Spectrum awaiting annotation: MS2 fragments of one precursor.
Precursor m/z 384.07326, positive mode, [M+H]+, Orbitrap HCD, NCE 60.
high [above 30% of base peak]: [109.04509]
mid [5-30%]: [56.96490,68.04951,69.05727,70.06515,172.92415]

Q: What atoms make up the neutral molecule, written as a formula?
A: C17H18FNO4S2
Q: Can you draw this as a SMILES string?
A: O=S(=O)(c1ccccc1)C1CCN(S(=O)(=O)Cc2cccc(F)c2)C1
